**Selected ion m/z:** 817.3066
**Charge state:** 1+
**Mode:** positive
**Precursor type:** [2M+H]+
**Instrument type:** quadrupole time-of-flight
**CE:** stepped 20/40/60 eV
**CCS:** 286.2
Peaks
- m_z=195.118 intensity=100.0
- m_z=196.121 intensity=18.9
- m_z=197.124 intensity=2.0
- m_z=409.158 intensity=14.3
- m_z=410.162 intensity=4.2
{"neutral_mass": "408.1508", "formula": "C23H24N2O3S", "rdbe": "13", "smiles": "Cc1ccc(C(NC(=O)c2cc(S(N)(=O)=O)ccc2C)c2ccccc2)cc1C"}
